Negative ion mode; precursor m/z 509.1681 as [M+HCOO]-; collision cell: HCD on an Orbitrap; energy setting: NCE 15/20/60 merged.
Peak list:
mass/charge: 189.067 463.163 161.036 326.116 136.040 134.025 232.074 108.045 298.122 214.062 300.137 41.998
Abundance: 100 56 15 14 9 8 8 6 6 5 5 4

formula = C24H24N4O6
rdbe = 15
smiles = CCn1c(=O)[nH]c2cc(C(=O)N3CCC(C(=O)Nc4ccc5c(c4)OCO5)CC3)ccc2c1=O
